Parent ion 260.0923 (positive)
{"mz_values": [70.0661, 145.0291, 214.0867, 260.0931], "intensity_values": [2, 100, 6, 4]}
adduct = [M+H]+
candidate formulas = C14H13NO4 (+2.2 ppm), C6H18ClN5O2S (-7.5 ppm), C7H10FN7O3 (+8.1 ppm), C5H12F3N7S (+9.0 ppm), C9H19F2NOS2 (-10.0 ppm); 22 CHNOPSFCl formulas within 10 ppm
formula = C14H13NO4
fragments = 214.0867 C13H12NO2+, 145.0291 C9H5O2+
smiles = O=C(O)C1CCCN1C(=O)c1coc2ccccc12
instrument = Bruker timsTOF Pro 2
collision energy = 20 eV
ccs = 153.7
